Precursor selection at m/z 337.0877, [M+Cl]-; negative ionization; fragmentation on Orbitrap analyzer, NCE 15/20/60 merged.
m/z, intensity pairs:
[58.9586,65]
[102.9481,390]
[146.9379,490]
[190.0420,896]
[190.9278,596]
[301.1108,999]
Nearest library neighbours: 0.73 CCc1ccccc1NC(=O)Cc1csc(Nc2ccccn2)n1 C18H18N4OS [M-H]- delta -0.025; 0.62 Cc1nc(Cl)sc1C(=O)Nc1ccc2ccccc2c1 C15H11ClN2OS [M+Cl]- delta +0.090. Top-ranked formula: C17H19ClN2O. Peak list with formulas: 301.1108 C17H18ClN2O-, 190.0420 C11H9ClN-. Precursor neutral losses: ClH (hydrogen chloride) to 301.1108. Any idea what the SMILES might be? Cc1[nH]c(-c2ccc(Cl)cc2)cc1C(=O)NC1CCCC1.
